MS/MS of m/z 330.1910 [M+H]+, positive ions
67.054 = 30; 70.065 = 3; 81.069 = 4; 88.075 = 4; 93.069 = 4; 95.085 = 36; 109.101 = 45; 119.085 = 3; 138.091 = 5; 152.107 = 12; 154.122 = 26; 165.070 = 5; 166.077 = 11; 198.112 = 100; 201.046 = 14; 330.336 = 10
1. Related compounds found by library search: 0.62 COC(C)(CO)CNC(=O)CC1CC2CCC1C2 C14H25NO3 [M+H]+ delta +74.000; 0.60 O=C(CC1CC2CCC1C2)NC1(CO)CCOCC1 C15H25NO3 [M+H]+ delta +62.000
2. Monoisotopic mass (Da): 329.1838
3. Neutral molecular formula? C16H27NO6
4. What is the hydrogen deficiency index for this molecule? 4
5. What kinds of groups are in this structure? carboxylic acid, ester, carbamate
6. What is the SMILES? CC(OC(=O)NCC1(CC(=O)O)CCCCC1)OC(=O)C(C)C
7. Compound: Gabapentin enacarbil
8. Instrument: Orbitrap ID-X
9. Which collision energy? stepped or merged NCE 20/45/60
